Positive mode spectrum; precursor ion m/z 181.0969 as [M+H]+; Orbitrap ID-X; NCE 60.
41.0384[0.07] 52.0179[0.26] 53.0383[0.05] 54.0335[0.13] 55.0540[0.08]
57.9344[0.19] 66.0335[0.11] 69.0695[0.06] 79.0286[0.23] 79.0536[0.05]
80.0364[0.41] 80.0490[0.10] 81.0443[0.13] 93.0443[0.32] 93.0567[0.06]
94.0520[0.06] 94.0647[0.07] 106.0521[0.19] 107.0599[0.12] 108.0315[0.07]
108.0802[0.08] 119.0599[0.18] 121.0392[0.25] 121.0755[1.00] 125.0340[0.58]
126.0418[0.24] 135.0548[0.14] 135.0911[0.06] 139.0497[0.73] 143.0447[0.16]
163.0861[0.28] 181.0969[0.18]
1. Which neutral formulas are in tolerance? C9H12N2O2 (-1.4 ppm), C4H13ClN6 (+3.3 ppm)
2. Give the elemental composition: C9H12N2O2
3. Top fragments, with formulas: 139.0497 C6H7N2O2+; 125.0340 C5H5N2O2+; 121.0755 C7H9N2+; 93.0443 C5H5N2+; 80.0364 C4H4N2+
4. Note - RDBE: 5
5. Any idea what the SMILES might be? CC1CCCc2ncc(C(=O)O)n21
